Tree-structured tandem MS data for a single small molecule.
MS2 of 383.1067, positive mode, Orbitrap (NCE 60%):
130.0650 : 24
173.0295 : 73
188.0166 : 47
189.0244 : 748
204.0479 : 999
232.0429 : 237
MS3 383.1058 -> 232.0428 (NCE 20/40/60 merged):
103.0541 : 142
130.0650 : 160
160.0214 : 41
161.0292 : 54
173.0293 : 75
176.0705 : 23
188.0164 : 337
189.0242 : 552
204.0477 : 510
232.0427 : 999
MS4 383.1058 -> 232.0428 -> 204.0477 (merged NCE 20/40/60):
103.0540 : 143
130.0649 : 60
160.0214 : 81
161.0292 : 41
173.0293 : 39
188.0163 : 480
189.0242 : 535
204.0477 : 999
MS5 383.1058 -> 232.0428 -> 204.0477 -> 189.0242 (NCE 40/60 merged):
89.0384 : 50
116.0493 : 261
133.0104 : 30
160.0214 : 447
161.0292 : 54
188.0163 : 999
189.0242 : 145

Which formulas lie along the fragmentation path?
C20H19N2O4S+ -(C8H9NO2)-> C12H10NO2S+ -(CO)-> C11H10NOS+ -(CH3)-> C10H7NOS+
ADDUCT: [M+H]+
FORMULA: C20H18N2O4S
SMILES: COc1cccc2c(SCC(=O)Nc3ccc4c(c3)OCCO4)nccc12
